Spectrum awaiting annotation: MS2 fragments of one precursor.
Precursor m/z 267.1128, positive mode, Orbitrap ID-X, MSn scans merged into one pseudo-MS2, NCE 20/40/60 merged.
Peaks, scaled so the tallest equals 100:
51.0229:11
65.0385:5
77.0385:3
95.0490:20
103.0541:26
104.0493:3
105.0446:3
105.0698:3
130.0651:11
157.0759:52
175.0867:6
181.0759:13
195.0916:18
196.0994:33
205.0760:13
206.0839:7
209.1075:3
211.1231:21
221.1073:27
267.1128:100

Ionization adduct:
[M+H]+
So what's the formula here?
C16H14N2O2
Annotated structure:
Cc1cc2ncc(-c3ccc(O)c(O)c3)nc2cc1C
Common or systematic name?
Tyrphostin AG1433
